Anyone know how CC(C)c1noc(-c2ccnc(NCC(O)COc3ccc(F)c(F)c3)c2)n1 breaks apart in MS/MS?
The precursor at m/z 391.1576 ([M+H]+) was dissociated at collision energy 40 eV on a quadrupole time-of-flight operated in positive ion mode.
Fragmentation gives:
Medium (5-30%): 169.046 [C9H7F2O+] 150.079 [C8H10N2O+] 349.111 [C16H15F2N4O3+] 141.051 [C8H7F2+] 131.061 [C8H7N2+] 159.056 [C9H7N2O+] 307.090 331.101 [C16H13F2N4O2+] 132.067 279.095 [C14H13F2N2O2+] 163.062 [C7H7N4O+] 121.042 148.051 [C7H6N3O+] 143.031 [C7H5F2O+] 149.071 [C8H9N2O+]. Large (above 30% of base peak): 187.062 [C9H7N4O+] 175.062 [C8H7N4O+] 201.078 [C10H9N4O+] 219.088 [C10H11N4O2+] 133.040 [C7H5N2O+].
Ion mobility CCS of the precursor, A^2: 203.6
